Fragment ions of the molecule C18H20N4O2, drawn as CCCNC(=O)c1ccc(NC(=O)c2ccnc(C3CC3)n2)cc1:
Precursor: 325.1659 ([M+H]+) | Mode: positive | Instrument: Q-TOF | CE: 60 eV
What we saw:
mz,intensity,formula
65.038,2,
68.049,2,C4H6N+
77.038,6,C6H5+
90.034,41,C6H4N+
92.050,23,C6H6N+
93.034,3,
93.045,3,C5H5N2+
94.065,2,C6H8N+
118.029,25,C7H4NO+
119.061,33,C7H7N2+
120.045,11,C7H6NO+
121.029,4,
121.076,7,C7H9N2+
145.040,5,C8H5N2O+
146.024,100,C8H4NO2+
163.051,4,C8H7N2O2+
Ion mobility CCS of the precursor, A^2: 190.2
